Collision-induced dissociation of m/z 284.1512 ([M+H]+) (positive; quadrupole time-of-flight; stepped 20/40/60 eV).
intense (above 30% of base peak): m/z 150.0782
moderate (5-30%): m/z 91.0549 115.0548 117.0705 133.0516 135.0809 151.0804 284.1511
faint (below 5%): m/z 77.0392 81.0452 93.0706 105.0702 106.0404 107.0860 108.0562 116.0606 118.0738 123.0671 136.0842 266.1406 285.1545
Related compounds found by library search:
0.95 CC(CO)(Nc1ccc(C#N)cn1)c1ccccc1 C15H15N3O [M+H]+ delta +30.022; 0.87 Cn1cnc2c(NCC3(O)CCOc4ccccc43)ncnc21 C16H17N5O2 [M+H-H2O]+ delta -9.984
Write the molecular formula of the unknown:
C15H17N5O
Identify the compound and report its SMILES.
c12ncnc(NC(CO)c3ccccc3C)c1ncn2C
Which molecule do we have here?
2-[(9-methyl-9H-purin-6-yl)amino]-2-(2-methylphenyl)ethan-1-ol
